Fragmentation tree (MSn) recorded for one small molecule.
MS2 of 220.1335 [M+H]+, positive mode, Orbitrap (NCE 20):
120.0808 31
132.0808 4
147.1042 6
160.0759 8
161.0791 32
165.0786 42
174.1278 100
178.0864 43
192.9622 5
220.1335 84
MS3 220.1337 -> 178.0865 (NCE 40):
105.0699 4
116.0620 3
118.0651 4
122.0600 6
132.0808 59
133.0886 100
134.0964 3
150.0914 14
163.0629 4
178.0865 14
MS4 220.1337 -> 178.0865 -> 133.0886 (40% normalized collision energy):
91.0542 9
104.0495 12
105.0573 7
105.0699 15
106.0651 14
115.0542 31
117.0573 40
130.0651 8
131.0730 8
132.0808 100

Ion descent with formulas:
C13H18NO2+ -(C3H6)-> C10H12NO2+ -(CHO2)-> C9H11N+
Predicted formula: C13H17NO2. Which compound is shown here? alminoprofen. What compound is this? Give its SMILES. C=C(C)CNc1ccc(C(C)C(=O)O)cc1.
